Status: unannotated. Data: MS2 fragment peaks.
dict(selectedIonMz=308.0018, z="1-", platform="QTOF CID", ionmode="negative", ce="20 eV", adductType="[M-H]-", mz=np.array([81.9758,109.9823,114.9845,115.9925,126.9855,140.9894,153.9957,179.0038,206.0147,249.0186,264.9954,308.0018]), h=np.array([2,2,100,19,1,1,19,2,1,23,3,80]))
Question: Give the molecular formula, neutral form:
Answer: C11H8ClN5O2S
Question: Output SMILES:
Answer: Oc1nnc(SCc2nnc(-c3cccc(Cl)c3)o2)[nH]1
